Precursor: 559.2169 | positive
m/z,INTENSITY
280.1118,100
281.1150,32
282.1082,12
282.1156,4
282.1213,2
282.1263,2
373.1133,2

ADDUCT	[2M+H]+
FORMULA	C13H17N3O2S
INSTRUMENT	Bruker timsTOF Pro 2
COLLISION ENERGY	20 eV
CCS	224.8
